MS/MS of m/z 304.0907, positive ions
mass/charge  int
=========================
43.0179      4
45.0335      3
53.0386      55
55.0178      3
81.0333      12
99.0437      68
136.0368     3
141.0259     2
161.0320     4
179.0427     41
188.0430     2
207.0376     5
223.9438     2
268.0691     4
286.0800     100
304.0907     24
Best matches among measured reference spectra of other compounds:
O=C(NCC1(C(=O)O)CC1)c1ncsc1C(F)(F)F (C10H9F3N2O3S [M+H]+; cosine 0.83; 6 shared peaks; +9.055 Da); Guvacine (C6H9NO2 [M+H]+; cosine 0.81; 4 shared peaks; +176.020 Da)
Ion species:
[M+H]+
Give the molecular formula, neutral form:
C12H12F3N3O3
Precursor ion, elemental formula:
C12H13F3N3O3+
Main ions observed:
286.0800 C12H11F3N3O2+, 161.0320 C6H4F3N2+, 99.0437 C5H7O2+, 81.0333 C5H5O+, 53.0386 C4H5+
Neutral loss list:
H2O (water) to 286.0800
Putative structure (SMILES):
Cc1cc(C(F)(F)F)nc(C(=O)NCC2(C(=O)O)CC2)n1
Instrument:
Orbitrap ID-X
Which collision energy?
NCE 15/20/60 merged
